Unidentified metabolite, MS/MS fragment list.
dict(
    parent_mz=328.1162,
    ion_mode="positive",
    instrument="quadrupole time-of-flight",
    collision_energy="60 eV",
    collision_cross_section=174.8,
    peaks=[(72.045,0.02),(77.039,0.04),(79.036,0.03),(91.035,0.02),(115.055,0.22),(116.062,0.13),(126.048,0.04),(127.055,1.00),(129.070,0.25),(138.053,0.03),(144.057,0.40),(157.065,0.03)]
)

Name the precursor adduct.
[M+H]+
What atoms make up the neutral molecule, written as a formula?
C16H16F3NO3
What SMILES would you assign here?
CC(O)(CNC(=O)COc1ccc2ccccc2c1)C(F)(F)F
